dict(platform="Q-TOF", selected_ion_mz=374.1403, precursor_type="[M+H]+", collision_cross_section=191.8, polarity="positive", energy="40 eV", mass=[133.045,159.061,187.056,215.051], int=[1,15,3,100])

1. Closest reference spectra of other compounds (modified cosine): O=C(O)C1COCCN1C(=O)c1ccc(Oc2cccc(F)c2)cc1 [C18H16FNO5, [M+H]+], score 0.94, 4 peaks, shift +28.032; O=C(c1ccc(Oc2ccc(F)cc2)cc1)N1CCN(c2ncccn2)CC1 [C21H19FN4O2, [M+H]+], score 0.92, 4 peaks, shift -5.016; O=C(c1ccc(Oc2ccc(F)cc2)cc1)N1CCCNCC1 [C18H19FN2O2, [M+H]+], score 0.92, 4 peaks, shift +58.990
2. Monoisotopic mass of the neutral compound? 373.1326
3. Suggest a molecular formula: C20H20FNO5
4. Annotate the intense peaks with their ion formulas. 215.051 C13H8FO2+; 187.056 C12H8FO+; 159.061 C11H8F+
5. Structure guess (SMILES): O=C(O)CN(C(=O)c1ccc(Oc2cccc(F)c2)cc1)C1CCOCC1
6. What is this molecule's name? 2-{1-[4-(3-fluorophenoxy)phenyl]-N-(oxan-4-yl)formamido}acetic acid
